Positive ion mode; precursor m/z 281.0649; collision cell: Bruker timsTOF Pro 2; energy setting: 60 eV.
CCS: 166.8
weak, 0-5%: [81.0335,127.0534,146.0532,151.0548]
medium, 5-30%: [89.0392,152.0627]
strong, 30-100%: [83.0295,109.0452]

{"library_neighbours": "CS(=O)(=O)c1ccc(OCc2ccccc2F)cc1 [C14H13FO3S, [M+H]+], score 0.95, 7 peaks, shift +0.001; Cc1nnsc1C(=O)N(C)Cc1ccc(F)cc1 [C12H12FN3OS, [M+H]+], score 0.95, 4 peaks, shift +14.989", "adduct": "[M+H]+", "neutral_mass": "280.0569", "candidate_formulas": "C10H4N10O (+2.4 ppm), C14H13FO3S (+2.4 ppm), C12H15F3S2 (+3.2 ppm), C9H9ClN8O (-4.1 ppm); 42 CHNOPSFCl formulas within 10 ppm", "formula": "C14H13FO3S", "smiles": "CS(=O)(=O)c1ccc(OCc2cccc(F)c2)cc1", "name": "1-[(3-fluorophenyl)methoxy]-4-methanesulfonylbenzene"}
